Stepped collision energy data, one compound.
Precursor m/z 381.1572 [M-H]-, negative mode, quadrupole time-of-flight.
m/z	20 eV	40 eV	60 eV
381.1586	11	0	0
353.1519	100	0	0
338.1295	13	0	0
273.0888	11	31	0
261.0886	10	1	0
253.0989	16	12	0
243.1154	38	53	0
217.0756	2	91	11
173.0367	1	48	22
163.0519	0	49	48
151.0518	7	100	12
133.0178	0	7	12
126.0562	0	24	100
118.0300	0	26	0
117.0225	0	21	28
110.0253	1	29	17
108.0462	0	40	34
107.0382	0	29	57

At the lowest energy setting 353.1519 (C20H21N2O4-) is the base peak; at the highest, 126.0562 (C6H8NO2-) is.
Q: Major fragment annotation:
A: 353.1519 C20H21N2O4-, 338.1295 C19H18N2O4-, 273.0888 C14H13N2O4-, 253.0989 C15H13N2O2-, 243.1154 C14H15N2O2-, 173.0367 C9H5N2O2-, 163.0519 C8H7N2O2-, 151.0518 C7H7N2O2-
Q: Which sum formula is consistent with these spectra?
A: C20H22N4O4
Q: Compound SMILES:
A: C#CCCC1(CCNC(=O)c2ccc(N3C(=O)CC(C)(C)C3=O)cc2O)N=N1
